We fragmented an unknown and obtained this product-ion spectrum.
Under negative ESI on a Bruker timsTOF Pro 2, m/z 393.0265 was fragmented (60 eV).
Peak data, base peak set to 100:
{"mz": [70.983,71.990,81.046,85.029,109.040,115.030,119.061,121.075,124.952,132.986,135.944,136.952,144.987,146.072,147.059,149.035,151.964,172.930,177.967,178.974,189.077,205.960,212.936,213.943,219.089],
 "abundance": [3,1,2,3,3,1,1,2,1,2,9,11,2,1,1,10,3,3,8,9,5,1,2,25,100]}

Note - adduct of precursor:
[M-H]-
Give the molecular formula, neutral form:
C16H15ClN4O2S2
Putative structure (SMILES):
Cn1nccc1C1OCCC1C(=O)Nc1nc(-c2ccc(Cl)s2)cs1
Library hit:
(2R,3R)-N-[4-(5-chlorothiophen-2-yl)-1,3-thiazol-2-yl]-2-(1-methyl-1H-pyrazol-5-yl)oxolane-3-carboxamide
